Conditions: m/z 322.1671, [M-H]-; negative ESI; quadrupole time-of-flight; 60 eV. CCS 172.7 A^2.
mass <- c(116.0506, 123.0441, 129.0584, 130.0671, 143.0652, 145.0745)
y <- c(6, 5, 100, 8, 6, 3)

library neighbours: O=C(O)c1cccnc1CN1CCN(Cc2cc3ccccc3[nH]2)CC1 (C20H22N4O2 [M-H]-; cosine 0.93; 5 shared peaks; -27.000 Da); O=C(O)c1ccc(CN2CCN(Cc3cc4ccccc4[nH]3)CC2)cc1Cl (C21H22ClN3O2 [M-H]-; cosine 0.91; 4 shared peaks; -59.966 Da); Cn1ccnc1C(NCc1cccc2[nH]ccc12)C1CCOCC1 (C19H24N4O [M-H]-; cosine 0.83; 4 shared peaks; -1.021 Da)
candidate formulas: C18H21N5O (-0.7 ppm), C13H21F4N5 (+3.3 ppm), C16H26N3O2P (-5.8 ppm); 21 CHNOPSFCl formulas within 10 ppm
formula: C18H21N5O
fragments: 130.0671 C9H8N-; 129.0584 C9H7N-; 123.0441 C5H5N3O-; 116.0506 C8H6N-
smiles: C1CC(CNCc2cccc3[nH]ccc23)Cc2c(C(N)=O)cnn21
